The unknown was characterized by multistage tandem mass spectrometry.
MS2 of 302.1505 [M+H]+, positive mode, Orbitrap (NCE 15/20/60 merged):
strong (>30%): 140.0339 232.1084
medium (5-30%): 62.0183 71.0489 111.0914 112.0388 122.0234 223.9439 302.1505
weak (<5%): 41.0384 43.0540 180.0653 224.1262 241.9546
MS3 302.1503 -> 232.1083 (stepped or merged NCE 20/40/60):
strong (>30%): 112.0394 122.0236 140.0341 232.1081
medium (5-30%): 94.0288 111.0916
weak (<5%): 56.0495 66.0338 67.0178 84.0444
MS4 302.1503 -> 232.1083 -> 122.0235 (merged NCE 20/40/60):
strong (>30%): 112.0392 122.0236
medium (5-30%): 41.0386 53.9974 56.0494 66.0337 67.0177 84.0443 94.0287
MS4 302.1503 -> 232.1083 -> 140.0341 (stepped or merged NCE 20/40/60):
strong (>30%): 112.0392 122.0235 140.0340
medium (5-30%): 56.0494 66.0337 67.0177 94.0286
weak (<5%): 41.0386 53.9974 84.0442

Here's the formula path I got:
C16H20N3O3+ -(C4H6O)-> C12H14N3O2+ -(C6H10N2)-> C6H4NO2+
Question: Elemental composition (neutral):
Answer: C16H19N3O3
Question: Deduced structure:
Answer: N#CC1CCN(C(=O)c2cccnc2OC2CCOC2)CC1
